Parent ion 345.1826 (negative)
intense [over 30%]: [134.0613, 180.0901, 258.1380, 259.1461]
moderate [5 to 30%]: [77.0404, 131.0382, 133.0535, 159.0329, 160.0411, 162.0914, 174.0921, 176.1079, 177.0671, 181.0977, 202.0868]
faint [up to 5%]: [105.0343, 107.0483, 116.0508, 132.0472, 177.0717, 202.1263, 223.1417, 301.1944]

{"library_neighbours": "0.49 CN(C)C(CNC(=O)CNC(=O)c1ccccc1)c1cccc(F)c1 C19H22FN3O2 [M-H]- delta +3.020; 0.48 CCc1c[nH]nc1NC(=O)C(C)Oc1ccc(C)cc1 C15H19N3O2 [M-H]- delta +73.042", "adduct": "[M-H]-", "formula": "C19H26N2O4", "precursor_ion": "C19H25N2O4-", "fragments": "259.1461 C15H19N2O2-; 258.1380 C15H18N2O2-; 180.0901 C9H12N2O2-", "rdbe": "8", "groups": "carboxylic acid, amide, benzene ring", "smiles": "CC(C)N(CC(=O)N1CCCCCC1)C(=O)c1ccc(C(=O)O)cc1", "instrument": "Bruker timsTOF Pro 2", "collision_energy": "40 eV", "ccs": "187.5"}
